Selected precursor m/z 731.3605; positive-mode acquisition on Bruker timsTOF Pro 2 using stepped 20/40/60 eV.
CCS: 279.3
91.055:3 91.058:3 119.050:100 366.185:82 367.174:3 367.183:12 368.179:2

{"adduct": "[2M+H]+", "formula": "C18H27N3O3S", "precursor_ion": "C36H55N6O6S2+", "rdbe": "7", "smiles": "Cc1cccc(C(=O)N2CCN(S(=O)(=O)N3CCCCCC3)CC2)c1"}
